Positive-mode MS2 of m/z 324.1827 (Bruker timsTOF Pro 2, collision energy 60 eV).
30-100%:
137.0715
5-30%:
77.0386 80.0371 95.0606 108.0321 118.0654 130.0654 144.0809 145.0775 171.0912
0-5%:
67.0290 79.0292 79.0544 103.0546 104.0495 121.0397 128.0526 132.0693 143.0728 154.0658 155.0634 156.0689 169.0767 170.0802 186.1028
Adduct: [M+H]+
Neutral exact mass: 323.1746
Write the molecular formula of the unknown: C18H21N5O
Signature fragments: 77.0386 = phenyl
Q: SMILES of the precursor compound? CCCc1cc(C(=O)Nc2c(C)nn(-c3ccccc3)c2C)[nH]n1
What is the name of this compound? N-(3,5-dimethyl-1-phenyl-1H-pyrazol-4-yl)-3-propyl-1H-pyrazole-5-carboxamide
